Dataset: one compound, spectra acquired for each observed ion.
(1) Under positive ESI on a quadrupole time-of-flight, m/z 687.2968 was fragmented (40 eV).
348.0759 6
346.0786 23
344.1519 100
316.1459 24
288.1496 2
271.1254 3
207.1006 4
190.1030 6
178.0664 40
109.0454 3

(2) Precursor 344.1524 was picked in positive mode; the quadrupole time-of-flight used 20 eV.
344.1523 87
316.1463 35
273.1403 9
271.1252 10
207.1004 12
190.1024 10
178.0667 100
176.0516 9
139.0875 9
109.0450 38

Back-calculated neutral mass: 343.1448 from 687.2968 as [2M+H]+, 343.1451 from 344.1524 as [M+H]+.
Question: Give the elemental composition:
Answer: C17H18FN5O2
Question: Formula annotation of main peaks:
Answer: from the [M+H]+ precursor, 109.0450 C7H6F+
Question: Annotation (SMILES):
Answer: O=C1NCC2C1CCCN2C(=O)c1cn(Cc2cccc(F)c2)nn1
